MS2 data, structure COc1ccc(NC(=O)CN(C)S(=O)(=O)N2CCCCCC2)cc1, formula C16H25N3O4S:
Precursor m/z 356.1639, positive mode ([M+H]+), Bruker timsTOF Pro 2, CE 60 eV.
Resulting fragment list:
70.0652 (7), 77.0386 (5), 95.0492 (16), 98.0967 (18), 100.1123 (14), 108.0117 (19), 122.0604 (100), 133.0763 (6), 134.0605 (5), 136.0756 (9), 137.0831 (6)
Collision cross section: 183.0
